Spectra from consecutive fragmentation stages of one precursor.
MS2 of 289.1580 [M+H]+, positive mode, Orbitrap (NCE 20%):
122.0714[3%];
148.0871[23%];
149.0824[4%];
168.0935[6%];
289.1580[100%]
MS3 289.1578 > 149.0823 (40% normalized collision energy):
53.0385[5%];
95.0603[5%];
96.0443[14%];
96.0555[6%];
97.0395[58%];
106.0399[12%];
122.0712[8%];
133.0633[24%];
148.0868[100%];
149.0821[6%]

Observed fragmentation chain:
C14H18FN6+ -(C7H9FN2)-> C7H9N4+
Question: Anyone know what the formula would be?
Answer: C14H17FN6
Question: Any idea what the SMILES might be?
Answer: CCc1ncnc(N2CCN(c3ncccn3)CC2)c1F
